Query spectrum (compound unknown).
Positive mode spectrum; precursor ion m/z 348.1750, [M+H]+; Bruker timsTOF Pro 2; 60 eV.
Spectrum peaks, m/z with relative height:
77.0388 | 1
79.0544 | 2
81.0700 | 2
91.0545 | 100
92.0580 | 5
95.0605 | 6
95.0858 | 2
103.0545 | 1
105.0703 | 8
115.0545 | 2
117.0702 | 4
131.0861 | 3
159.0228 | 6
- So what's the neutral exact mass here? 347.1667
- What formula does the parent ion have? C18H26N3O2S+
- Major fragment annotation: 117.0702 C9H9+, 105.0703 C8H9+, 95.0605 C5H7N2+, 91.0545 C7H7+
- What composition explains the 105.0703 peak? C8H9+
- Neutral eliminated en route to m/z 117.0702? C9H17N3O2S
- Formula: C18H25N3O2S
- Rings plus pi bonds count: 8
- Which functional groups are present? sulfonamide, benzene ring, imidazole
- Candidate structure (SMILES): Cc1nc(S(=O)(=O)NCC2(c3ccccc3)CCCCC2)cn1C
